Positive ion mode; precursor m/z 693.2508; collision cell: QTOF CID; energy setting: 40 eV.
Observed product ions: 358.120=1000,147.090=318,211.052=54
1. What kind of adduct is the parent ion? [2M+Na]+
2. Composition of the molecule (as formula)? C16H21N3O3S
3. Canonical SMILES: c1(S(=O)(=O)N2CCOc3cc(C)ccc32)cn(CC(C)C)cn1
4. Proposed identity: 7-methyl-4-{[1-(2-methylpropyl)-1H-imidazol-4-yl]sulfonyl}-3,4-dihydro-2H-1,4-benzoxazine
